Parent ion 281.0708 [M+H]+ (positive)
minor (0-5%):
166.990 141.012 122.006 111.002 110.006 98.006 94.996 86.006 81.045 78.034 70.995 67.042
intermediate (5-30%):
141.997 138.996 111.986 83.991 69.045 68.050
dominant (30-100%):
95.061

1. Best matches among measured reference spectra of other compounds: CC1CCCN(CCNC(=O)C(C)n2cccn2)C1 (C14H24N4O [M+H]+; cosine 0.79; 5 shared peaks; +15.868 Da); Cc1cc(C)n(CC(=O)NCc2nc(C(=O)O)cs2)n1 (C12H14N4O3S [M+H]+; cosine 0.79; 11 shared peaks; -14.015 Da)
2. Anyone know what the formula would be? C11H12N4O3S
3. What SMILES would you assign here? n1cccn1C(C)C(=O)NCc1nc(C(=O)O)cs1
4. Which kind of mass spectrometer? Bruker timsTOF Pro 2
5. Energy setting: 60 eV
6. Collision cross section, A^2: 154.1
